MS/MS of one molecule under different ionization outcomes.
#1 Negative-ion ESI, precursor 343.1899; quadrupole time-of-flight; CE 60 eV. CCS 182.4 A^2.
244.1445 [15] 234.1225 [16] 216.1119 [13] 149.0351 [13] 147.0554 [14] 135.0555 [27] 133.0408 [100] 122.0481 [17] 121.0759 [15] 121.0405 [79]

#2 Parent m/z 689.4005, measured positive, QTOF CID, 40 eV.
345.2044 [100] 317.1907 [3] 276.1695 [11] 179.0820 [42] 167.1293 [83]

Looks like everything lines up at 344.1972 from 343.1899 as [M-H]-, 344.1966 from 689.4005 as [2M+H]+ neutral.
{"formula": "C17H24N6O2", "fragments": "from the [2M+H]+ precursor, 345.2044 C17H25N6O2+; 276.1695 C15H22N3O2+; 179.0820 C9H11N2O2+; 167.1293 C8H15N4+", "name": "1-[3-(oxan-4-yl)-1H-pyrazole-4-carbonyl]-3-[(1H-1,2,3-triazol-1-yl)methyl]piperidine", "smiles": "O=C(c1c[nH]nc1C1CCOCC1)N1CCCC(Cn2ccnn2)C1"}
